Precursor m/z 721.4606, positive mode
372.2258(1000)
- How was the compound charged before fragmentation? [2M+Na]+
- Identify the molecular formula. C19H31N3O3
- Annotate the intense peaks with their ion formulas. 372.2258 C19H31N3NaO3+
- Instrument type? Bruker timsTOF Pro 2
- Which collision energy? 40 eV
- Collision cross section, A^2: 286.7
